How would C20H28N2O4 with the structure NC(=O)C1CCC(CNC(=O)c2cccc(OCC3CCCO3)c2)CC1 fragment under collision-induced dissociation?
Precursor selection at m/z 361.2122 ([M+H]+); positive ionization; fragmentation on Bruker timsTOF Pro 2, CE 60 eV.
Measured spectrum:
- large: 93.0345 [C6H5O+], 121.0293 [C7H5O2+]
- medium: 85.0659 [C5H9O+], 91.0550 [C7H7+], 95.0864 [C7H11+], 205.0868 [C12H13O3+]
- small: 77.0394 [C6H5+], 79.0553 [C6H7+], 93.0705 [C7H9+], 95.0500 [C6H7O+], 105.0707 [C8H9+], 107.0504 [C7H7O+], 130.0414 [C9H6O+], 131.0494 [C9H7O+], 133.0658 [C9H9O+], 159.0456 [C10H7O2+]
Ion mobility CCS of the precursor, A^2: 194.4
